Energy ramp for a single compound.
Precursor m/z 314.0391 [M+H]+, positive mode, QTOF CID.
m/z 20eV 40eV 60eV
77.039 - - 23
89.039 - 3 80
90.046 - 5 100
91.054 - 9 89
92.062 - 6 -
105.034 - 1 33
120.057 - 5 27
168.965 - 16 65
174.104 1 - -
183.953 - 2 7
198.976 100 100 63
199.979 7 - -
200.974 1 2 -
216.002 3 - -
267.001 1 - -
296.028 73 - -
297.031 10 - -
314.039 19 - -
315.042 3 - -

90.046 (C7H6+) becomes the base peak at high energy, while 198.976 (C8H8BrO+) holds that role at low energy.
fragments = 296.028 C13H15BrNO2+, 198.976 C8H8BrO+, 168.965 C7H6Br+, 120.057 C8H8O+, 105.034 C7H5O+, 91.054 C7H7+, 90.046 C7H6+, 89.039 C7H5+
formula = C13H16BrNO3
smiles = N(Cc1cc(Br)cc(OC)c1)C(=O)C1(O)CCC1
